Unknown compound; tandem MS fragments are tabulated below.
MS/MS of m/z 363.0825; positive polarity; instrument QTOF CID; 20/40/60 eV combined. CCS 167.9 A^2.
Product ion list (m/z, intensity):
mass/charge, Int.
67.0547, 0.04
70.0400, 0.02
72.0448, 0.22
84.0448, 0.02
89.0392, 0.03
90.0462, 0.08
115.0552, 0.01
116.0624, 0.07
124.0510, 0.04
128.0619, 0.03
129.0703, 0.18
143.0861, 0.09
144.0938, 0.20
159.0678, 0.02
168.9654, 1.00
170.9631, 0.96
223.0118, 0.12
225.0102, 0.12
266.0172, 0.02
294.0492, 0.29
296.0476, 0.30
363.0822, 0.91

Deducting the [M+H]+ adduct from the precursor gives 363.0825 - 1.0073 = 362.0752 Da.
The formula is C16H19BrN4O (+2.8 ppm, RDBE 9).
Identify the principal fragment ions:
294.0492 C14H17BrNO+, loss of C2H3N3
168.9654 C7H6Br+, loss of C9H14N4O
144.0938 C11H12+, loss of C5H8BrN4O
129.0703 C10H9+, loss of C6H11BrN4O
72.0448 C3H6NO+, loss of C13H14BrN3
Cleavage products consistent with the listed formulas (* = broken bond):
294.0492 *CCC(=O)NCC1(c2ccc(Br)cc2)CCC1
144.0938 *CC1(c2ccc(*)cc2)CCC1
129.0703 *c1ccc(C2(*)CCC2)cc1
The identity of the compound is O=C(CCn1cncn1)NCC1(c2ccc(Br)cc2)CCC1, formula C16H19BrN4O.
